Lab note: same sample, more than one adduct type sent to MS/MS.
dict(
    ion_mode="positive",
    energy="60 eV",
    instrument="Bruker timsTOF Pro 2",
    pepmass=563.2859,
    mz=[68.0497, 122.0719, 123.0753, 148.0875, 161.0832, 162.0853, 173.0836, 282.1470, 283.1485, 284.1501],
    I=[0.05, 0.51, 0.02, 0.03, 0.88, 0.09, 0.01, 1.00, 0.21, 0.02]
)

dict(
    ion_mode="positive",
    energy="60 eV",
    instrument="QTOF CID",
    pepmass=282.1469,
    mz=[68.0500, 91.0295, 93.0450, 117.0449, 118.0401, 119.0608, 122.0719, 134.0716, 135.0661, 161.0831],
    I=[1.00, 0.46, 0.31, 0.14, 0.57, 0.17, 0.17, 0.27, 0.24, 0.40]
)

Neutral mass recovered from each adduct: 281.1393 from 563.2859 as [2M+H]+, 281.1396 from 282.1469 as [M+H]+.
{"formula": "C14H15N7", "fragments": "from the [2M+H]+ precursor, 282.1470 C14H16N7+, 161.0832 C8H9N4+, 122.0719 C6H8N3+", "smiles": "Cc1cc(C#N)nc(N2CCn3c(nnc3C3CC3)C2)n1", "name": "2-{3-cyclopropyl-5H,6H,7H,8H-[1,2,4]triazolo[4,3-a]pyrazin-7-yl}-6-methylpyrimidine-4-carbonitrile"}
